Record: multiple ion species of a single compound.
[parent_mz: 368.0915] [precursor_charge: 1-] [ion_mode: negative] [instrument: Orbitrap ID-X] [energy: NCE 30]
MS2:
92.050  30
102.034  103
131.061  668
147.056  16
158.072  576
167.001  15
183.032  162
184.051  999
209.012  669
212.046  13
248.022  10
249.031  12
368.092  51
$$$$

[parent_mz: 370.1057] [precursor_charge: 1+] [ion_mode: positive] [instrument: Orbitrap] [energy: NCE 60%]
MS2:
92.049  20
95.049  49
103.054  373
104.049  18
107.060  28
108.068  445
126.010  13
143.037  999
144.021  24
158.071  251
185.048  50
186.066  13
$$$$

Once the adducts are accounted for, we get 369.0988 from 368.0915 as [M-H]-; 369.0984 from 370.1057 as [M+H]+.
Question: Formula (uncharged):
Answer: C18H16ClN5O2
Question: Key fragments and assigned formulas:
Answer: from the [M-H]- precursor, 209.012 C9H6ClN2O2-; 184.051 C10H6N3O-; 183.032 C8H8ClN2O-; 158.072 C9H8N3-; 131.061 C8H7N2-
Question: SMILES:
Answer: n1c(CC(=O)Nc2ccc(Cl)c(NC(C)=O)c2)cnn1-c1ccccc1
